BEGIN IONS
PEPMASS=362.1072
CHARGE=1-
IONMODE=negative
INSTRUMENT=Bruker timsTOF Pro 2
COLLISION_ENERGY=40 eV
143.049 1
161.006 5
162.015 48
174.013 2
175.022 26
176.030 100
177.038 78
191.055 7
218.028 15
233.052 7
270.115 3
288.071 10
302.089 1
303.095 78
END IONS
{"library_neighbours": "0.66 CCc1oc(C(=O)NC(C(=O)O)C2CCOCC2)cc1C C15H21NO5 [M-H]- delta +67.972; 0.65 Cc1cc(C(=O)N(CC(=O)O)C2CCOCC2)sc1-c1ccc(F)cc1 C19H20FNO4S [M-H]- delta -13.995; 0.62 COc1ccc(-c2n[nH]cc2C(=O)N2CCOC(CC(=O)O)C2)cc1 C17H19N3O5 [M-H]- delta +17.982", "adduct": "[M-H]-", "formula": "C18H21NO5S", "fragments": "303.095 C16H17NO3S-; 288.071 C15H14NO3S-; 218.028 C11H8NO2S-; 177.038 C10H9OS-; 176.030 C10H8OS-; 175.022 C10H7OS-; 162.015 C9H6OS-; 161.006 C9H5OS-", "smiles": "COc1ccc2sc(C(=O)N(CC(=O)O)C3CCOCC3)c(C)c2c1"}
